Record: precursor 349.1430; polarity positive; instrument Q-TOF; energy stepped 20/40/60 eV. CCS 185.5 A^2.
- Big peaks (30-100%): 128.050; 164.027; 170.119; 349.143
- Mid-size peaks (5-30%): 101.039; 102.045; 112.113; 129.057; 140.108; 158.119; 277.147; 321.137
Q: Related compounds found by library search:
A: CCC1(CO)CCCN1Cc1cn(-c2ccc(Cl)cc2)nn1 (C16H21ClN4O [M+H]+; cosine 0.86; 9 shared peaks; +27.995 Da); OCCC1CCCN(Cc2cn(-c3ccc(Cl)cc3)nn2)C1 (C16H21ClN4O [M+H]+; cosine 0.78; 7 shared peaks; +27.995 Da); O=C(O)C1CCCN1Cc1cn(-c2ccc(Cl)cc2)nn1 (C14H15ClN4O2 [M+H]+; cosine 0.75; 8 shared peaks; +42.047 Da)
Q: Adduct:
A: [M+H]+
Q: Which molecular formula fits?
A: C17H21ClN4O2
Q: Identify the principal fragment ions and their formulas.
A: 170.119 C9H16NO2+, 158.119 C8H16NO2+, 140.108 C8H14NO+
Q: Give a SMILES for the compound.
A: CC1CCC(C(=O)O)C(C)N1Cc1cn(-c2ccc(Cl)cc2)nn1
